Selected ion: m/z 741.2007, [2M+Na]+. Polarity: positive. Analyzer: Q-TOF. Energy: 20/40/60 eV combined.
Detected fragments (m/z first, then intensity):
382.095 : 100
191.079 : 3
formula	C16H17N5O3S
smiles	CN(C)C(=O)Cn1cnc(NS(=O)(=O)c2ccc3ccccc3c2)n1
